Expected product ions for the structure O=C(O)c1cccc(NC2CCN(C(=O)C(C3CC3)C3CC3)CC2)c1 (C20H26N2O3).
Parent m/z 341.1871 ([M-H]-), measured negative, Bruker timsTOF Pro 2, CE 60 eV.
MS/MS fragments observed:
peakList:
  91.0420: 2
  92.0505: 77  # C6H6N-
  116.0504: 36  # C8H6N-
  118.0661: 100  # C8H8N-
  138.0925: 3  # C8H12NO-
  144.0804: 3  # C10H10N-
CCS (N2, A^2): 202.5
